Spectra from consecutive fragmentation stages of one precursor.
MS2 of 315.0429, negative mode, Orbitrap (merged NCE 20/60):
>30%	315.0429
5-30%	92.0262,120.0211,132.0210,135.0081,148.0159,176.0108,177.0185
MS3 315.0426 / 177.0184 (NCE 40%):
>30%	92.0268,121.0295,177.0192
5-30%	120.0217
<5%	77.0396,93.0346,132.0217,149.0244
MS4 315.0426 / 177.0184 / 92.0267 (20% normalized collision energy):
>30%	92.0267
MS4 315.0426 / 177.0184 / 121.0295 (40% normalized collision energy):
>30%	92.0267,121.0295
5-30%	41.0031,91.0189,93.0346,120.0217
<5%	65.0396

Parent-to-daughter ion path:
C17H12ClO4-, minus C8H7Cl gives C9H5O4-, minus C2O2 gives C7H5O2-
ADDUCT	[M-H]-
FORMULA	C17H13ClO4
NAME	3-(4-chloro-3,5-dimethylphenoxy)-7-hydroxy-4H-chromen-4-one
SMILES	Cc1cc(Oc2coc3cc(O)ccc3c2=O)cc(C)c1Cl
